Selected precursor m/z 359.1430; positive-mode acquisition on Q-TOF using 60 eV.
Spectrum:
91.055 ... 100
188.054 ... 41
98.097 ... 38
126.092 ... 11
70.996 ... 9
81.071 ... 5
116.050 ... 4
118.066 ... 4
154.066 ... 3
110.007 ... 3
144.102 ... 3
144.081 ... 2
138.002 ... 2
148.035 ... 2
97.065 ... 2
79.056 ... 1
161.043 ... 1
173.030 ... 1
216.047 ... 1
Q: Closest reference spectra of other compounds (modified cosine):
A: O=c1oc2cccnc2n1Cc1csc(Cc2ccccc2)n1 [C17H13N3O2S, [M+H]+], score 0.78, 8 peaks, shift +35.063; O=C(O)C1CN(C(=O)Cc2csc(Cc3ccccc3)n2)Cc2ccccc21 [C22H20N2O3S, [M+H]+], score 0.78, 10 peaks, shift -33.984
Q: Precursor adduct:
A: [M+H]+
Q: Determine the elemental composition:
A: C19H22N2O3S
Q: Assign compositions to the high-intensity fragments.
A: 188.054 C11H10NS+, 126.092 C7H12NO+, 118.066 C8H8N+, 98.097 C6H12N+, 91.055 C7H7+, 81.071 C6H9+
Q: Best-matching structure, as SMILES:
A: CC1CCC(C(=O)O)CN1C(=O)Cc1csc(Cc2ccccc2)n1
